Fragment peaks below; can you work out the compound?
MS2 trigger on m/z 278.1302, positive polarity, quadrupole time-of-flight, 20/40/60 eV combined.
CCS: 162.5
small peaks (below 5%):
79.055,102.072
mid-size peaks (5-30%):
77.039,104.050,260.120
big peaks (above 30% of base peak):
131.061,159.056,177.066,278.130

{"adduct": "[M+H]+", "neutral_mass": "277.1227", "precursor_ion": "C14H17FN3O2+", "fragments": "260.120 C14H15FN3O+; 159.056 C9H7N2O+; 131.061 C8H7N2+", "neutral_losses": "H2O (water) to 260.120", "formula": "C14H16FN3O2", "rdbe": "8", "groups": "amide, alcohol, pyridine, pyrrolidine, imidazole", "smiles": "Cc1ccn2cc(C(=O)N3CC(F)CC3CO)nc2c1"}
